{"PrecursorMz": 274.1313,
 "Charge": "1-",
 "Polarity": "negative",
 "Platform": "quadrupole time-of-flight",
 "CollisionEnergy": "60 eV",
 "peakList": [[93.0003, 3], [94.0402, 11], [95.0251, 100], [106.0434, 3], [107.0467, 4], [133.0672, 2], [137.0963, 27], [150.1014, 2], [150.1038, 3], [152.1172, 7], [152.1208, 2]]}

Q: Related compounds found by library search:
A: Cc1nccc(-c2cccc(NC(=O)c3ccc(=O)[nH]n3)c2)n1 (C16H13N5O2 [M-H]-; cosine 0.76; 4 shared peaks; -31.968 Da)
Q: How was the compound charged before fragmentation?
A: [M-H]-
Q: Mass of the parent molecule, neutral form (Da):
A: 275.1382
Q: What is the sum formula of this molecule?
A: C13H17N5O2
Q: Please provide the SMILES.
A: CC(C)Cc1cc(NC(=O)c2ccc(=O)[nH]n2)n(C)n1
Q: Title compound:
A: N-[1-methyl-3-(2-methylpropyl)-1H-pyrazol-5-yl]-6-oxo-1,6-dihydropyridazine-3-carboxamide
